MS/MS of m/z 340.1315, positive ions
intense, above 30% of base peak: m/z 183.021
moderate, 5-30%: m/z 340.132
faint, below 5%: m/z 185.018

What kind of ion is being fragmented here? [M+H]+. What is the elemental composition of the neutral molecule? C17H22ClNO4. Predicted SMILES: CC1CC(C(=O)O)CC(C)N1Cc1cc(Cl)c2c(c1)OCCO2. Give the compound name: 1-[(8-chloro-2,3-dihydro-1,4-benzodioxin-6-yl)methyl]-2,6-dimethylpiperidine-4-carboxylic acid. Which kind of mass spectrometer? Bruker timsTOF Pro 2. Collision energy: 20 eV. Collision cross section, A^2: 180.3.
